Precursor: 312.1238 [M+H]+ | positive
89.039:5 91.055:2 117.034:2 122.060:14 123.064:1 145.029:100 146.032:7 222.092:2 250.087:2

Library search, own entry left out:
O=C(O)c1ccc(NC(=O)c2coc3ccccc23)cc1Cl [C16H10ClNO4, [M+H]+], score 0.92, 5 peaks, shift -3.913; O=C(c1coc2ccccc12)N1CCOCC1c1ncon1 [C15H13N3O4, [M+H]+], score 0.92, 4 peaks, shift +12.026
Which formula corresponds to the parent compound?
C18H17NO4
Main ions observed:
145.029 C9H5O2+, 122.060 C7H8NO+, 89.039 C7H5+
What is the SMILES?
Cc1cc(NC(=O)c2coc3ccccc23)ccc1OCCO
Name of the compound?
N-[4-(2-hydroxyethoxy)-3-methylphenyl]-1-benzofuran-3-carboxamide
Instrument:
Bruker timsTOF Pro 2
CE:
40 eV
Collision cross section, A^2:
179.2
